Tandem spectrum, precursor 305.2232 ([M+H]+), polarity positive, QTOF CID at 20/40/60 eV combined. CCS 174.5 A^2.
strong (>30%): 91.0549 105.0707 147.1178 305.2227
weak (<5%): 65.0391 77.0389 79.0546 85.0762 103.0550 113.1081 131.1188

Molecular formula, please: C18H28N2O2
Functional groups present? amide; alcohol; secondary amine; benzene ring; piperazine
Known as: 2-ethyl-1-[3-(2-hydroxyethyl)piperazin-1-yl]-2-phenylbutan-1-one
Give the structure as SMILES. CCC(CC)(C(=O)N1CCNC(CCO)C1)c1ccccc1
